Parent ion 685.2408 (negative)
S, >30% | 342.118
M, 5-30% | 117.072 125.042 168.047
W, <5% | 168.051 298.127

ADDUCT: [2M-H]-
FORMULA: C19H21NO3S
GROUPS: carboxylic acid; amide; benzene ring; pyrrolidine; thiophene
SMILES: CCc1sc(C(=O)N2CC(C(=O)O)C(c3ccccc3)C2)cc1C
INSTRUMENT: Bruker timsTOF Pro 2
COLLISION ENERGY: stepped 20/40/60 eV
CCS: 258.8
